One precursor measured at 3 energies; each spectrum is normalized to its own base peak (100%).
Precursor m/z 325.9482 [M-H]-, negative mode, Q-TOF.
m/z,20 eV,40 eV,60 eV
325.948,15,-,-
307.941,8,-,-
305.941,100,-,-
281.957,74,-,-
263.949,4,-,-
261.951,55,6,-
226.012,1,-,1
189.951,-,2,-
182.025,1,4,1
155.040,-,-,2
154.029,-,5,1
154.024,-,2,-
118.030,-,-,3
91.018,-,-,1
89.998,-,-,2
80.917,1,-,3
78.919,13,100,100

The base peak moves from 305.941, C12H5BrNO4-, at the lowest energy to 78.919, Br-, at the highest.
- Formula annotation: C12H7BrFNO4
- Substance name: 3-(5-bromofuran-3-amido)-4-fluorobenzoic acid
- Output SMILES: O=C(O)c1ccc(F)c(NC(=O)c2coc(Br)c2)c1
